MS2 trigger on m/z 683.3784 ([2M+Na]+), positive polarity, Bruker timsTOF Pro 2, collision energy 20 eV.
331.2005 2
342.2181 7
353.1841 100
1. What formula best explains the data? C19H26N2O3
2. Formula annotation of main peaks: 353.1841 C19H26N2NaO3+
